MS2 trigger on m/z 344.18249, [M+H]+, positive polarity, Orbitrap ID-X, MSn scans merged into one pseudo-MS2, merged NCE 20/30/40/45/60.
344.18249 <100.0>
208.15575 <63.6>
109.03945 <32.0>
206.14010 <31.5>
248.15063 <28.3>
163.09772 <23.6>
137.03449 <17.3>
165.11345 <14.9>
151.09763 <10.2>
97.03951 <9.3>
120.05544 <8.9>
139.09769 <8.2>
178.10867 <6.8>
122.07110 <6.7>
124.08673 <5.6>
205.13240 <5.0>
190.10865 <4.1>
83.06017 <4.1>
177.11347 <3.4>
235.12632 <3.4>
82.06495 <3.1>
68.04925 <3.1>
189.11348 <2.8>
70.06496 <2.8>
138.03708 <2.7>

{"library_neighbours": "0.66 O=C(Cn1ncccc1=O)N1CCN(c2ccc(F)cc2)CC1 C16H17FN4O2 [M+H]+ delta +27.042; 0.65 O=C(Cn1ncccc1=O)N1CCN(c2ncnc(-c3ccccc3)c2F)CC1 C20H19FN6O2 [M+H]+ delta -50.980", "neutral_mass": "343.1757", "candidate_formulas": "C16H29N3OS2 (0.0 ppm), C21H23F2NO (+1.3 ppm), C16H21N7O2 (-1.3 ppm), C15H25N3O6 (+2.6 ppm); 20 CHNOPSFCl formulas within 5 ppm", "formula": "C16H21N7O2", "fragments": "248.15063 C12H18N5O+; 208.15575 C10H18N5+; 206.14010 C10H16N5+; 165.11345 C8H13N4+; 163.09772 C8H11N4+; 151.09763 C7H11N4+; 137.03449 C6H5N2O2+; 109.03945 C5H5N2O+", "smiles": "c1(OCC(=O)N2CCN(c3ccc(N(C)C)nn3)CC2)ncccn1"}
